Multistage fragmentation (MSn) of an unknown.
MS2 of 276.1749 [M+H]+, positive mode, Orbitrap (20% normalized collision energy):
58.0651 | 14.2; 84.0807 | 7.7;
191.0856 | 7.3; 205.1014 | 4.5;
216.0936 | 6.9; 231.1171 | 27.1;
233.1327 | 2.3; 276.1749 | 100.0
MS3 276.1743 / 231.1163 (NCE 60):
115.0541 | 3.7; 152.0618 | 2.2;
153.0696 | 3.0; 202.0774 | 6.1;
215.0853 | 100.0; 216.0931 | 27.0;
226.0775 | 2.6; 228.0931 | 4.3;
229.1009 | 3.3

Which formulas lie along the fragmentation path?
C20H22N+, minus C2H7N gives C18H15+
Q: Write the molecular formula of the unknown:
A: C20H21N
Q: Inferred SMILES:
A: CN(C)CCC=C1c2ccccc2C=Cc2ccccc21
Q: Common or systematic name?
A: cyclobenzaprine
